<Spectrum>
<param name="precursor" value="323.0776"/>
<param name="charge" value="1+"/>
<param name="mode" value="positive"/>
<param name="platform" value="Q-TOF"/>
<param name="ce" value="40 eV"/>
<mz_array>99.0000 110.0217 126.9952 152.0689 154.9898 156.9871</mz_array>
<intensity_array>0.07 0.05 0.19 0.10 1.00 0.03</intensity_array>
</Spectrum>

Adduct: [M+H]+
Formula: C13H14ClF3N2O2
Smiles: O=C(NC1CCN(CC(F)(F)F)C1)c1cc(O)ccc1Cl
